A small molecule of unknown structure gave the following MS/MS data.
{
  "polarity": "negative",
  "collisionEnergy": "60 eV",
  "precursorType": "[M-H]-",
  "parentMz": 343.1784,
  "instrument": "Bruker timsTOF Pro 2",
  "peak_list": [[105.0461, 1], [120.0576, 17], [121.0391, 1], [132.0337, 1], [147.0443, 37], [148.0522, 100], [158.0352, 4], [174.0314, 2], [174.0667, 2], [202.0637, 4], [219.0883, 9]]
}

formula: C18H24N4O3
groups: amide; benzene ring; imidazole
smiles: C(C)(NC(=O)CC1CCCCC1)C(=O)Nc1ccc2[nH]c(=O)[nH]c2c1
